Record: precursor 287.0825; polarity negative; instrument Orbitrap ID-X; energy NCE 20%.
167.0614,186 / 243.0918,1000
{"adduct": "[M-H]-", "neutral_mass": "288.0899", "formula": "C18H12N2O2", "precursor_ion": "C18H11N2O2-", "fragments": "243.0918 C17H11N2-; 167.0614 C11H7N2-", "smiles": "N#CC(=Cc1cn(-c2ccccc2)c2ccccc12)C(=O)O"}
